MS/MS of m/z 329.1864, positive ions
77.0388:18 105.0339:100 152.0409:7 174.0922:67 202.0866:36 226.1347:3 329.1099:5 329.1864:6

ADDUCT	[M+H-NH3]+
CANDIDATE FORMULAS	C11H29ClFN7O2 (+0.4 ppm), C19H27N3O3 (+1.2 ppm), C19H27F4N (-6.6 ppm); 27 CHNOPSFCl formulas within 10 ppm
FORMULA	C19H27N3O3
RDBE	8
SMILES	NC(=O)C1(O)CCN(Cc2cccc(C(=O)N3CCCCC3)c2)CC1
INSTRUMENT	Bruker timsTOF Pro 2
COLLISION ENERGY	stepped 20/40/60 eV
CCS	178.7
